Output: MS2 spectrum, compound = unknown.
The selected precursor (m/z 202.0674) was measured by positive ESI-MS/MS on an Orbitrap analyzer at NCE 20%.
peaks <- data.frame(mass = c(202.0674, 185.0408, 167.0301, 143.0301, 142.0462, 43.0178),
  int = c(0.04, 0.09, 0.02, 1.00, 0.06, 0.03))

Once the [M+H]+ adduct is accounted for, M = 202.0674 - 1.0073 = 201.0601 Da.
Exam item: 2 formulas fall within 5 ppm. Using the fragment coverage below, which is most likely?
C9H9F2NO2 -0.1 ppm, 98%
C4H10ClF2N5 +4.2 ppm, 0%
m/z 142.0462 unexplained by C4H10ClF2N5; explained by C9H9F2NO2 as C7H6F2N+.
C9H9F2NO2 is favoured by the fragmentation data (-0.1 ppm; RDBE 5).
Interpretation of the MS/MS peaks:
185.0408 C9H7F2O2+, loss of ammonia (H3N)
142.0462 C7H6F2N+, loss of acetic acid (C2H4O2)
The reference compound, NC(CC(=O)O)c1c(F)cccc1F, has the formula C9H9F2NO2.
